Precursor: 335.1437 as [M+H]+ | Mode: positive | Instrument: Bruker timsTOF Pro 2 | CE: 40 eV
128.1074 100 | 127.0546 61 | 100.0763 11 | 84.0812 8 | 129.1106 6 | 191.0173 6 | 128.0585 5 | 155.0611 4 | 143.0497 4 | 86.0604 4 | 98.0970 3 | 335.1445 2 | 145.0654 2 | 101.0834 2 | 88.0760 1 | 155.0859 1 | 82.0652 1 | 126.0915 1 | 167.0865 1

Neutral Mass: 334.1351
Candidate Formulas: C17H20ClFN4 (+1.1 ppm), C13H25ClF2O5 (+1.7 ppm), C8H24FN6O3PS (+3.6 ppm), C17H22N2O3S (+3.9 ppm), C14H26ClF3OS (+5.8 ppm); 60 CHNOPSFCl formulas within 10 ppm
Formula: C17H22N2O3S
Smiles: CC(CN1CCOCC1)NS(=O)(=O)c1cccc2ccccc12
